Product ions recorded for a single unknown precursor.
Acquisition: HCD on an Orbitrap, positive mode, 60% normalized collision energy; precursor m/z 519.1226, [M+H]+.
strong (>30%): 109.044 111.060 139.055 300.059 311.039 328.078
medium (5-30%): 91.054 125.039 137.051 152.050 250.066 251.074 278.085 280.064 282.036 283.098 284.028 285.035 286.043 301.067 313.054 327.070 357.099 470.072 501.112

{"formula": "C27H20ClFN4O4", "class": "Organoheterocyclic compounds / Benzazepines", "smiles": "COc1cc(Nc2ncc3c(n2)-c2ccc(Cl)cc2C(c2c(F)cccc2OC)=NC3)ccc1C(=O)O", "name": "Alisertib"}
